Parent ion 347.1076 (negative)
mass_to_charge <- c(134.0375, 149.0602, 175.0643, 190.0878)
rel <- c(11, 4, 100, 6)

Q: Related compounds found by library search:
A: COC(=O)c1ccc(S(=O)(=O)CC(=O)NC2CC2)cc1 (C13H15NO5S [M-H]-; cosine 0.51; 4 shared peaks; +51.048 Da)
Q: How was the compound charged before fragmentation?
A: [M-H]-
Q: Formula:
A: C17H20N2O4S
Q: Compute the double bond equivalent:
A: 9
Q: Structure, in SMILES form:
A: C1CC(c2ccc(OC)c(OC)c2)N(Cc2nc(C(=O)O)cs2)C1
Q: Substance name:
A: 2-{[2-(3,4-dimethoxyphenyl)pyrrolidin-1-yl]methyl}-1,3-thiazole-4-carboxylic acid
Q: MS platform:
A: Bruker timsTOF Pro 2
Q: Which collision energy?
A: 60 eV
Q: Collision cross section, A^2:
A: 185.4
